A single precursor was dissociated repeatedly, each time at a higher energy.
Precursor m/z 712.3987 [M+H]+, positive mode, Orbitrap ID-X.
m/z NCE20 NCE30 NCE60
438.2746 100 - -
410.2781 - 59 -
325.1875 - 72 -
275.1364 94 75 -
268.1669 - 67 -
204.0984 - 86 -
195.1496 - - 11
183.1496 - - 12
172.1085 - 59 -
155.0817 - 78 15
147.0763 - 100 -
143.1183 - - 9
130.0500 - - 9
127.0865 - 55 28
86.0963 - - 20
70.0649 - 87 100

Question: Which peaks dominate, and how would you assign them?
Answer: 325.1875 C15H25N4O4+; 268.1669 C13H22N3O3+; 204.0984 C7H14N3O4+; 195.1496 C11H19N2O+; 183.1496 C10H19N2O+; 172.1085 C7H14N3O2+; 155.0817 C7H11N2O2+; 147.0763 C5H11N2O3+
Question: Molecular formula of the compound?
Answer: C31H53N9O10
Question: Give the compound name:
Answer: Gplgiagq
Question: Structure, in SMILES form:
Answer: CCC(C)C(NC(=O)CNC(=O)C(CC(C)C)NC(=O)C1CCCN1C(=O)CN)C(=O)NC(C)C(=O)NCC(=O)NC(CCC(N)=O)C(=O)O
